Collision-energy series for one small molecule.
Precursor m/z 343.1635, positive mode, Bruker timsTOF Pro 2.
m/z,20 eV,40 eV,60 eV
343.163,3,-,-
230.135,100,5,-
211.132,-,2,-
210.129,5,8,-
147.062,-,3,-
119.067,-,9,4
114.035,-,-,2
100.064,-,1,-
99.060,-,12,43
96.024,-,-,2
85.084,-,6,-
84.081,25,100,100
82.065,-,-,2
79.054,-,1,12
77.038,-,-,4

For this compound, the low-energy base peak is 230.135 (C12H18F2NO+) and the high-energy base peak is 84.081 (C5H10N+).
State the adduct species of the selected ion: [M+H]+. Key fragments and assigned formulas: 230.135 C12H18F2NO+; 99.060 C6H8F+; 84.081 C5H10N+; 79.054 C6H7+. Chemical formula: C17H21F3N2O2. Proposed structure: O=C(C1CCCC(F)(F)C1)N1CCCC(Oc2ncccc2F)C1.
